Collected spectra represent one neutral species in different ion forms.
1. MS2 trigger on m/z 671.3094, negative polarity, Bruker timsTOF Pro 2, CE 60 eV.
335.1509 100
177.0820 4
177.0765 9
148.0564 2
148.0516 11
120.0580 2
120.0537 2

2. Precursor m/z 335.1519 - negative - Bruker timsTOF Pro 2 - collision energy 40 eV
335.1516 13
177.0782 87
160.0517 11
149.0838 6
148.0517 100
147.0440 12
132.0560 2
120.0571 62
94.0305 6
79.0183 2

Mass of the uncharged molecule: 336.1583 from 671.3094 as [2M-H]-, 336.1592 from 335.1519 as [M-H]-.
Molecular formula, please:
C19H20N4O2
Formula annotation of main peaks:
from the [M-H]- precursor, 177.0782 C8H9N4O-, 160.0517 C8H6N3O-, 149.0838 C7H9N4-, 148.0517 C7H6N3O-, 120.0571 C6H6N3-
Compound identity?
N-{2-[5-(furan-2-yl)-4H-1,2,4-triazol-3-yl]ethyl}-2-(2-methylphenyl)cyclopropane-1-carboxamide
Write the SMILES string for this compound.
Cc1ccccc1C1CC1C(=O)NCCc1nnc(-c2ccco2)[nH]1
